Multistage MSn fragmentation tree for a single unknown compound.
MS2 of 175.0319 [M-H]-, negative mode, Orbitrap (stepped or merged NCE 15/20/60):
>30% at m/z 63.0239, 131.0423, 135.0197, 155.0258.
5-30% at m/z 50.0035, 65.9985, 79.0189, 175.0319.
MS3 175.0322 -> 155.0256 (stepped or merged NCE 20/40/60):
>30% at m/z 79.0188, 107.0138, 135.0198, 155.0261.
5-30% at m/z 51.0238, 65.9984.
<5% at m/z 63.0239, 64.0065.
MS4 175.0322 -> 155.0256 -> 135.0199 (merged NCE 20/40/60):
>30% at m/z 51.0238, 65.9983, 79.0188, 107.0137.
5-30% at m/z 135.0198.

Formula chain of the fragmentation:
C6H5F2N2O2- -(FH)-> C6H4FN2O2- -(FH)-> C6H3N2O2-
Q: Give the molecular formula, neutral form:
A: C6H6F2N2O2
Q: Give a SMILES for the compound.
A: Cc1[nH]nc(C(F)F)c1C(=O)O
